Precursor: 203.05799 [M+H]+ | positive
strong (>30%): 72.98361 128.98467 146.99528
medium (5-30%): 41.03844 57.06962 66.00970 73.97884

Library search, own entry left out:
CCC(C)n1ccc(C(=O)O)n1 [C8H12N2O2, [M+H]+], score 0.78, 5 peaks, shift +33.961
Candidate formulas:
C7H11N2O3P (-0.1 ppm), C8H11ClN2O2 (-0.9 ppm), C6H7FN4O3 (+2.5 ppm), C4H9F3N4S (+3.5 ppm)
Formula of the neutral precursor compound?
C8H11ClN2O2
Neutral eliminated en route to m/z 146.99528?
C4H8
Assigned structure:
C(C)(CC)n1cc(Cl)c(C(=O)O)n1
Instrument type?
Orbitrap ID-X
Collision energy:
NCE 60%
